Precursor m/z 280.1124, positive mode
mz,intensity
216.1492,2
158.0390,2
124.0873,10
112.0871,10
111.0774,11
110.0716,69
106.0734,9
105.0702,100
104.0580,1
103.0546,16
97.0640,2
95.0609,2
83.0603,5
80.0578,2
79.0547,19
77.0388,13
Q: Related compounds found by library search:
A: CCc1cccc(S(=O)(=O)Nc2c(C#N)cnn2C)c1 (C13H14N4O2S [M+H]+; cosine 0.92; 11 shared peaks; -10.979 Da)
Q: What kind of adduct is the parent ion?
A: [M+H]+
Q: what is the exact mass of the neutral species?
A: 279.1041
Q: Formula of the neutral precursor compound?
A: C13H17N3O2S
Q: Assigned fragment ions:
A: 110.0716 C5H8N3+, 105.0702 C8H9+, 103.0546 C8H7+, 79.0547 C6H7+, 77.0388 C6H5+
Q: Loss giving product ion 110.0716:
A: C8H10O2S
Q: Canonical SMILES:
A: Cc1cc(NS(=O)(=O)CCc2ccccc2)n(C)n1
Q: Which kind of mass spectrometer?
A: Bruker timsTOF Pro 2
Q: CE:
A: 40 eV
Q: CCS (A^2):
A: 160.8
